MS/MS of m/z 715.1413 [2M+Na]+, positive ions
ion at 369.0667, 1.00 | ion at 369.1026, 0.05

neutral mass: 346.0754
formula: C14H19ClN2O4S
instrument: Bruker timsTOF Pro 2
collision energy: 40 eV
ccs: 249.5
